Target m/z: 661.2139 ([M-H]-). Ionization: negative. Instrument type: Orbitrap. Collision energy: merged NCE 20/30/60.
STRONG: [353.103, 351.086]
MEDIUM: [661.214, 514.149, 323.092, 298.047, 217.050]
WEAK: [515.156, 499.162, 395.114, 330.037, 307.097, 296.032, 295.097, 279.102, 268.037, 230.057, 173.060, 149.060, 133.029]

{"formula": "C32H38O15", "np_class": "Shikimates and Phenylpropanoids > Flavonoids", "name": "Epimedoside A", "smiles": "CC(C)=CCc1c(OC2OC(CO)C(O)C(O)C2O)cc(O)c2c(=O)c(OC3OC(C)C(O)C(O)C3O)c(-c3ccc(O)cc3)oc12", "reported_from": "Epimedium diphyllum, Vancouveria hexandra, among others"}
